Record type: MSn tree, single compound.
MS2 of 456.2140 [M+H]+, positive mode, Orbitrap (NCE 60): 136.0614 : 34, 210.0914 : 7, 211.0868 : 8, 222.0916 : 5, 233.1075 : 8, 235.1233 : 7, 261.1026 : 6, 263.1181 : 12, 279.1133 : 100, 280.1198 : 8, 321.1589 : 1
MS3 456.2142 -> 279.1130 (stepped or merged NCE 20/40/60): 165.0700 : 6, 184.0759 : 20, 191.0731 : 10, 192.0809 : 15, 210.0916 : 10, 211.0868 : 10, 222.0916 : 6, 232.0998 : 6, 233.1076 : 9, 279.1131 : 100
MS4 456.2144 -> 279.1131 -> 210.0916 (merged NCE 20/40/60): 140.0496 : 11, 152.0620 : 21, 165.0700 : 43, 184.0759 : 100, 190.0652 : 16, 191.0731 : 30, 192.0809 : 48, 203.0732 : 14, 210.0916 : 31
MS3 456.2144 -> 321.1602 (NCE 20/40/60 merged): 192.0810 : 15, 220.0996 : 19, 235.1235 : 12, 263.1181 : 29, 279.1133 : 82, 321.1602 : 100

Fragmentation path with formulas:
C25H26N7O2+ -(C8H11N5)-> C17H15N2O2+ -(C3H3NO)-> C14H12NO+
C25H26N7O2+ -(C5H5N5)-> C20H21N2O2+
Q: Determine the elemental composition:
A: C25H25N7O2
Q: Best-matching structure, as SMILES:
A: CC(Nc1ncnc(N)c1C#N)c1cc2cccc(-c3ccc(=O)n(C)c3)c2c(=O)n1C(C)C
